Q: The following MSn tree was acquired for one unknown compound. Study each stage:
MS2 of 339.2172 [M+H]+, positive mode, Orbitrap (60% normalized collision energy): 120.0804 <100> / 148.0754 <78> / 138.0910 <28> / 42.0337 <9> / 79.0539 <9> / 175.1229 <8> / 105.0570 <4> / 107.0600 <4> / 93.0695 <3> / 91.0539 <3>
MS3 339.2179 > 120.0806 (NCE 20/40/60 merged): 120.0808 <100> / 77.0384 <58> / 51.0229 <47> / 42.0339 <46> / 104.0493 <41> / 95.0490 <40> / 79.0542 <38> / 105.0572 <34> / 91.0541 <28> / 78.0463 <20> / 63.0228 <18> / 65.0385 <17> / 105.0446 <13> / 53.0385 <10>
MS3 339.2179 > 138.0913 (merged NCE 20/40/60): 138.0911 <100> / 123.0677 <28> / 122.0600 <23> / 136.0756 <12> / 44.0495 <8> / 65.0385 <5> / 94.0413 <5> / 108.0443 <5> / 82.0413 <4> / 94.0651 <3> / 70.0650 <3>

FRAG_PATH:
C20H27N4O+ -(C12H17N3O)-> C8H10N+
formula: C20H26N4O
smiles: CN(C)c1cccc(C(=O)NCC2CCN(c3ccccn3)CC2)c1
